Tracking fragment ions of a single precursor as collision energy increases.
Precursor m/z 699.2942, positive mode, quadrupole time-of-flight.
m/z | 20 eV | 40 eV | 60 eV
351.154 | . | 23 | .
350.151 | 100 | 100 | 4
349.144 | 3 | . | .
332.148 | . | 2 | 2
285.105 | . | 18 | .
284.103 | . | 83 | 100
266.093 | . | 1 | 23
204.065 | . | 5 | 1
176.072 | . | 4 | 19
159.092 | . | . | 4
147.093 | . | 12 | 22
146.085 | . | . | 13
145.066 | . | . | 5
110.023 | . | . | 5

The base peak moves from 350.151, C20H20N3O3+, at the lowest energy to 284.103, C15H14N3O3+, at the highest.
adduct	[2M+H]+
fragments	350.151 C20H20N3O3+; 284.103 C15H14N3O3+; 266.093 C15H12N3O2+; 176.072 C10H10NO2+; 147.093 C9H11N2+; 146.085 C9H10N2+
formula	C20H19N3O3
smiles	Cc1cc2cc(NC(=O)CN3C(=O)C4C5C=CC(C5)C4C3=O)ccc2[nH]1
